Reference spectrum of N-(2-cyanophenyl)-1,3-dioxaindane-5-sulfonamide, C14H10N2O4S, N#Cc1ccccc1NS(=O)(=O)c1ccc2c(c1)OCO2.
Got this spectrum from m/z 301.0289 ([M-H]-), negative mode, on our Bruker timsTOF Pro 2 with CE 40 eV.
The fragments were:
- 117.0452(100) "C7H5N2-"
- 116.0375(35)
- 273.0337(32) "C13H9N2O3S-"
- 208.0643(24)
- 93.0337(17) "C6H5O-"
- 301.0283(12) "C14H9N2O4S-"
- 207.0552(9)
